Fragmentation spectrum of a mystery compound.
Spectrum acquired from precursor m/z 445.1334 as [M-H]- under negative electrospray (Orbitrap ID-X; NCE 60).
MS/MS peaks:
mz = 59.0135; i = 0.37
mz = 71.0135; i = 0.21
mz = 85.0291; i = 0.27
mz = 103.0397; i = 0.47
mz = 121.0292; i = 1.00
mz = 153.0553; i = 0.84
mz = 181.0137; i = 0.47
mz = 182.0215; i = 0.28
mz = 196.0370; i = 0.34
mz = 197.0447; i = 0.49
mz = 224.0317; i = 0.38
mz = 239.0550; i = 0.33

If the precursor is [M-H]-, then M = 445.1334 + 1.0073 = 446.1407 Da.
133 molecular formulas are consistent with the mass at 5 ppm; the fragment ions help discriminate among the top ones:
C16H26N6O5S2 +0.1 ppm, 100%
C20H27FO8S -0.9 ppm, 100%
C16H18N10O6 -0.9 ppm, 100%
C21H20F2N4O5 +1.1 ppm, 100%
C19H26O12 -3.9 ppm, 100%
Equal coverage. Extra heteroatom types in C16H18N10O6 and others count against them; C19H26O12 stands (-3.9 ppm, RDBE 7).
Given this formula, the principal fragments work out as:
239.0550 C11H11O6-, loss of C8H14O6
224.0317 C10H8O6-, loss of C9H17O6
197.0447 C9H9O5-, loss of C10H16O7
196.0370 C9H8O5-, loss of C10H17O7
181.0137 C8H5O5-, loss of C11H20O7
153.0553 C8H9O3-, loss of C11H16O9
121.0292 C7H5O2-, loss of C12H20O10
103.0397 C4H7O3-, loss of C15H18O9
59.0135 C2H3O2-, loss of C17H22O10; acetate or sugar cross-ring ion
Here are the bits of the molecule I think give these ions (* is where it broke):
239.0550 *OC(*)COC(=O)c1cc(OC)c(O)c(OC)c1
197.0447 *OC(=O)c1cc(OC)c(O)c(OC)c1
196.0370 *OC(=O)c1cc(OC)c(O)c(OC)c1
153.0553 *c1cc(OC)c(O)c(OC)c1
The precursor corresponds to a C19H26O12 species with structure Oc1c(OC)cc(C(=O)OCC2OC(OC(C)(C)C(=O)O)C(O)C(O)C2O)cc1OC.
